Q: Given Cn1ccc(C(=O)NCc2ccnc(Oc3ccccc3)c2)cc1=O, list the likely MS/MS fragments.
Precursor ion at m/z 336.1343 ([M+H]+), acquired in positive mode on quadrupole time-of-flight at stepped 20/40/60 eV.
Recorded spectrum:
78.034 4 C5H4N+
80.050 13 C5H6N+
108.045 11 C6H6NO+
129.069 2
136.040 17 C7H6NO2+
156.081 12 C11H10N+
172.077 5 C11H10NO+
184.076 4 C12H10NO+
185.083 7 C12H11NO+
199.087 13 C12H11N2O+
227.081 2 C13H11N2O2+
336.135 100 C19H18N3O3+
